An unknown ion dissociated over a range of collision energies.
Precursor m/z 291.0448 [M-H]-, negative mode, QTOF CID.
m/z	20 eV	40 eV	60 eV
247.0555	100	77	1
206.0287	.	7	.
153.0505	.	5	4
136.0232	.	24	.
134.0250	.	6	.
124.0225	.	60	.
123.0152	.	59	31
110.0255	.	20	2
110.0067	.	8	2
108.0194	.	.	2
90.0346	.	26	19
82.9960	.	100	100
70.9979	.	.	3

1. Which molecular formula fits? C13H12N2O4S
2. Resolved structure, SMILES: O=C(O)c1csc(C2CCCN2C(=O)c2ccco2)n1
3. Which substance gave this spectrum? 2-[1-(furan-2-carbonyl)pyrrolidin-2-yl]-1,3-thiazole-4-carboxylic acid
